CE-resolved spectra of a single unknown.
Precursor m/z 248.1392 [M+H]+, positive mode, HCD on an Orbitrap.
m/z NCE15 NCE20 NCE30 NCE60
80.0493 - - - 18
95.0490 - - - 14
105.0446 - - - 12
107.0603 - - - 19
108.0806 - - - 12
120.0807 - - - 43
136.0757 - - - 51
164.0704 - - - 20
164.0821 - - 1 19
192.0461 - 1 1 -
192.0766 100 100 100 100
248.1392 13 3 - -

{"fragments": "192.0766 C9H10N3O2+, 164.0821 C8H10N3O+", "formula": "C13H17N3O2", "name": "1-tert-butyl-3,6-dimethyl-1H-pyrazolo[3,4-b]pyridine-4-carboxylic acid", "smiles": "Cc1cc(C(=O)O)c2c(C)nn(C(C)(C)C)c2n1"}
